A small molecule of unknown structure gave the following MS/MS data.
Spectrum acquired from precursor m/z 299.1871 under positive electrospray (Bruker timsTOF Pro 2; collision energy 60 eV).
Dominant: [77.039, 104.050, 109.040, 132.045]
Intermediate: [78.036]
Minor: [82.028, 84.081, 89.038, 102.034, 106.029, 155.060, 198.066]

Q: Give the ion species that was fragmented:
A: [M+H]+
Q: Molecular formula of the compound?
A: C17H22N4O
Q: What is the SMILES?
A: C1CCCN(Cc2cccc(NC(=O)c3cnn(C)c3)c2)C1
